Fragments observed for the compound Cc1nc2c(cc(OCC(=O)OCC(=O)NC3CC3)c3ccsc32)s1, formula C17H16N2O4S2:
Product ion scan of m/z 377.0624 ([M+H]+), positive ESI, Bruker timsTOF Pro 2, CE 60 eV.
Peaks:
mass=121.011;height=172|mass=151.976;height=520|mass=162.038;height=152|mass=162.968;height=109|mass=164.984;height=307|mass=190.033;height=306|mass=191.995;height=118|mass=203.994;height=170|mass=219.989;height=130|mass=220.997;height=1000|mass=222.994;height=116
CCS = 185.4
